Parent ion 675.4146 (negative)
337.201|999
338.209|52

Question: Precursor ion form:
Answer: [2M-H]-
Question: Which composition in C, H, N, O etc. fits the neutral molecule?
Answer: C20H26N4O
Question: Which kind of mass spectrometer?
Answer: Bruker timsTOF Pro 2
Question: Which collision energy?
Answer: 20 eV
Question: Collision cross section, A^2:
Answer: 281.1
